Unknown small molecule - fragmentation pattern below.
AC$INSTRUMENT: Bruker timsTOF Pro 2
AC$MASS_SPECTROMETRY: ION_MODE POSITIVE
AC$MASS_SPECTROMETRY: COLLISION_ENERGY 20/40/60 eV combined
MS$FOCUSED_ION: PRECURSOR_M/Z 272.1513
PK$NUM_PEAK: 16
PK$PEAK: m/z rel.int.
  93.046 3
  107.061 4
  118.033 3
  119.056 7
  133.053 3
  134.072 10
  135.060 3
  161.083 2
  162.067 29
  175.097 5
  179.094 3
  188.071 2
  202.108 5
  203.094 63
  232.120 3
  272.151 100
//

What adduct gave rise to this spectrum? [M+H]+. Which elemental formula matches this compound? C14H17N5O. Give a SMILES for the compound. CC#CCNC(=O)c1c(C)nn(C)c1-n1ccnc1C.
